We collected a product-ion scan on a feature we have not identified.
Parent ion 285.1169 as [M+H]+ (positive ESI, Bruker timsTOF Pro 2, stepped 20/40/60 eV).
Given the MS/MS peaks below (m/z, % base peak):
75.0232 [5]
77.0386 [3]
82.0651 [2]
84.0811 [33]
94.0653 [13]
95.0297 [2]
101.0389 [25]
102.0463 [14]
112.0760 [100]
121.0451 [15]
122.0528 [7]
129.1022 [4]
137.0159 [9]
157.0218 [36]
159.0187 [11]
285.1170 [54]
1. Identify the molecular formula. C14H18ClFN2O
2. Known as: N-[1-(4-chloro-3-fluorophenyl)ethyl]piperidine-4-carboxamide
3. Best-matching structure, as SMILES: C(C)(NC(=O)C1CCNCC1)c1ccc(Cl)c(F)c1
